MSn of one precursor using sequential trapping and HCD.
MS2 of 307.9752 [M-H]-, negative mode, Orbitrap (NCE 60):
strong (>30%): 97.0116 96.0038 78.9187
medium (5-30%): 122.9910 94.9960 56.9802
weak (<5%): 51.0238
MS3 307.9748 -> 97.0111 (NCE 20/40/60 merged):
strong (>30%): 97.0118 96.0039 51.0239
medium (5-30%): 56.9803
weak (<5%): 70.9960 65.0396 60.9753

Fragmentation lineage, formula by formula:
C13H11BrNOS- -(C8H6BrNO)-> C5H5S-
State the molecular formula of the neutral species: C13H12BrNOS
Any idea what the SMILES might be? Cc1cc(NC(=O)Cc2cccs2)ccc1Br
